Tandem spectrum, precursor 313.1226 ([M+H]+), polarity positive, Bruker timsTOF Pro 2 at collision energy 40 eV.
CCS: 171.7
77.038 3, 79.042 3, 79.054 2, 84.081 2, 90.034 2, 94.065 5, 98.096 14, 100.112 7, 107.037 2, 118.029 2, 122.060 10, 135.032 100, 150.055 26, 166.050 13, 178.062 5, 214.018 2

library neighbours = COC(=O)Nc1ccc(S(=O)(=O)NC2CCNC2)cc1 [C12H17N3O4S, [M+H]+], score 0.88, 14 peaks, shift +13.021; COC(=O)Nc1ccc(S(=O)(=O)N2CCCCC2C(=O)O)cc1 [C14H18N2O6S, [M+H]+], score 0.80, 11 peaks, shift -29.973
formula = C14H20N2O4S
fragments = 150.055 C8H8NO2+, 135.032 C7H5NO2+, 122.060 C7H8NO+, 100.112 C6H14N+, 98.096 C6H12N+
diagnostic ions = 84.081 = tetrahydropyridinium (piperidine type), 77.038 = phenyl
name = methyl N-{4-[(4-methylpiperidin-1-yl)sulfonyl]phenyl}carbamate
smiles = O=S(=O)(c1ccc(NC(=O)OC)cc1)N1CCC(C)CC1
